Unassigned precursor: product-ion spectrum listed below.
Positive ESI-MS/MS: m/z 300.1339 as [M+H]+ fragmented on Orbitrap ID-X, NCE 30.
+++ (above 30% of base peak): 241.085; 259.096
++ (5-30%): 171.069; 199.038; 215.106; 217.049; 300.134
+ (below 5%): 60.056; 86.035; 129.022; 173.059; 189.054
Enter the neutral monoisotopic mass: 299.1261
Molecular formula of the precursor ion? C11H19ClN7O+
Give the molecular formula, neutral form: C11H18ClN7O
Compute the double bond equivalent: 6
Q: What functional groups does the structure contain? guanidine; aryl chloride
Can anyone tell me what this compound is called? EIPA
Which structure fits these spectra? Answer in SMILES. C(=O)(N=C(N)N)c1nc(Cl)c(N(CC)C(C)C)nc1N
